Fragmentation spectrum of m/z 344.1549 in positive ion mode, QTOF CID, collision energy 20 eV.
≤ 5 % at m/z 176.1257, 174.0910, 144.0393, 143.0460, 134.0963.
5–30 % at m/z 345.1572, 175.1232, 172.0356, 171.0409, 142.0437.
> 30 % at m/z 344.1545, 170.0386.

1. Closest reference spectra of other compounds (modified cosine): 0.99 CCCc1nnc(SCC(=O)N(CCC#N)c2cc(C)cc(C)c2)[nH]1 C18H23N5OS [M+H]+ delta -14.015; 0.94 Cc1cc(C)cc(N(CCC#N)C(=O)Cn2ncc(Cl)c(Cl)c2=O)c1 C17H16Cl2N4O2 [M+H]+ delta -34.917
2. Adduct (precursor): [M+H]+
3. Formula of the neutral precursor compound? C17H21N5OS
4. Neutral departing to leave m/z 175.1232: C6H7N3OS
5. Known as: N-(2-cyanoethyl)-N-(3,4-dimethylphenyl)-2-[(5-ethyl-4H-1,2,4-triazol-3-yl)sulfanyl]acetamide
6. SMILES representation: CCc1nnc(SCC(=O)N(CCC#N)c2ccc(C)c(C)c2)[nH]1
